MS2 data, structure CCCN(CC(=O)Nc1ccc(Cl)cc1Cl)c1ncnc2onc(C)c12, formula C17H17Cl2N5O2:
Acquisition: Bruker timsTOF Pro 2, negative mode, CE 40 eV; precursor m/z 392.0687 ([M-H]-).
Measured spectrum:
'119.0483': 21 / '145.0155': 21 / '146.0364': 10 / '147.0311': 9 / '147.0435': 7 / '148.0392': 7 / '149.0472': 7 / '159.9724': 100 / '161.0463': 19 / '162.0551': 7 / '164.0827': 12 / '188.0343': 15 / '188.0825': 8 / '191.0935': 35 / '203.0938': 6
CCS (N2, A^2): 189.1
